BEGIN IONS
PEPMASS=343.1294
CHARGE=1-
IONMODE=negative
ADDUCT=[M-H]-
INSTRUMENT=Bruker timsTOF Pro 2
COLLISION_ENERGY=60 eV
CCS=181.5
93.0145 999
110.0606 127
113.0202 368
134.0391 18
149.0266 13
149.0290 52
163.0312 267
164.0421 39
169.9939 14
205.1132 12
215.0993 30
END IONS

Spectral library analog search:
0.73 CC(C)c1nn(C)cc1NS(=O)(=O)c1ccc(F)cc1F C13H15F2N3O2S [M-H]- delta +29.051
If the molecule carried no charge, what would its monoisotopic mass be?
344.1370
Candidate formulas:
C16H22F2N2O2S (-1.0 ppm), C14H16N8O3 (+6.2 ppm), C20H22FO2P (+7.4 ppm); 69 CHNOPSFCl formulas within 10 ppm
State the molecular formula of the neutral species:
C16H22F2N2O2S
Determine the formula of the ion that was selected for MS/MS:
C16H21F2N2O2S-
Structure, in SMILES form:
CS(=O)CCNC(=O)N(Cc1cc(F)ccc1F)C1CCCC1
